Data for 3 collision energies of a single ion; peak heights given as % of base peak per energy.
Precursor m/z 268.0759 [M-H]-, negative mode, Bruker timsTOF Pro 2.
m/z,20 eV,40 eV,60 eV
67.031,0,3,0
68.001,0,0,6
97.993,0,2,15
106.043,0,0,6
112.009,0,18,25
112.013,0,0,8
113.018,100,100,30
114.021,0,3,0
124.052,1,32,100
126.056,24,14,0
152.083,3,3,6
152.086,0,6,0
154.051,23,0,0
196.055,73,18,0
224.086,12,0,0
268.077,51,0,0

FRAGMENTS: 224.086 C10H14N3OS-; 196.055 C8H10N3OS-; 154.051 C7H8NO3-; 126.056 C6H8NO2-; 113.018 C4H5N2S-
FORMULA: C11H15N3O3S
SMILES: Cc1csc(NC(=O)CN2CCCC2C(=O)O)n1
